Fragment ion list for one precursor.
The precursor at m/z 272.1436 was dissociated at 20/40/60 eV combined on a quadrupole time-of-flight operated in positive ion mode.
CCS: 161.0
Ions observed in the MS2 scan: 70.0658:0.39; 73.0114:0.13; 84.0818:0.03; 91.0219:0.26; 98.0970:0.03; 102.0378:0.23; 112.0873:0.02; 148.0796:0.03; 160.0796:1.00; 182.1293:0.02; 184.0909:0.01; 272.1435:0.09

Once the [M+H]+ adduct is accounted for, M = 272.1436 - 1.0073 = 271.1363 Da.
16 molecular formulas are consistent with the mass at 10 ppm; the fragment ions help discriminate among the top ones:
C9H22FN3O3S -1.0 ppm, 96%
C12H21N3O2S +3.2 ppm, 99%
C7H22ClN7S +6.4 ppm, 36%
Candidate C12H21N3O2S preferred (+3.2 ppm, RDBE 4); candidates such as C9H22FN3O3S achieve the same coverage only with more heteroatom kinds.
Assigned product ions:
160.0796 C7H14NOS+, loss of C5H8N2O
102.0378 C4H8NS+, loss of C8H14N2O2
91.0219 C3H7OS+, loss of C9H15N3O
73.0114 C3H5S+, loss of C9H17N3O2
70.0658 C4H8N+, loss of C8H14N2O2S
Bond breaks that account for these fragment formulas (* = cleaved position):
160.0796 *CN1CC(C)S(=O)C(C)C1
We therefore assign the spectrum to CCCc1nc(CN2CC(C)S(=O)C(C)C2)no1, a compound of formula C12H21N3O2S.
